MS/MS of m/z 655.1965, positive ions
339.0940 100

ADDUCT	[2M+Na]+
FORMULA	C14H15F3N2O3
INSTRUMENT	Bruker timsTOF Pro 2
COLLISION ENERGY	20 eV
CCS	285.1
